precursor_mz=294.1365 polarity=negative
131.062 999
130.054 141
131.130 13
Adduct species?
[M-H]-
Which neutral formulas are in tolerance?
C16H17N5O (+1.6 ppm), C13H18FN5O2 (-2.3 ppm), C8H21N7O3S (+3.8 ppm); 20 CHNOPSFCl formulas within 10 ppm
From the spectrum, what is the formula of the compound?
C16H17N5O
Which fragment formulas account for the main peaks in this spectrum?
131.062 C8H7N2-
SMILES:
O=C(CCCn1cccc1)Nc1ccccc1-n1ccnn1
Instrument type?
Bruker timsTOF Pro 2
Collision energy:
20/40/60 eV combined
Collision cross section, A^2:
172.0
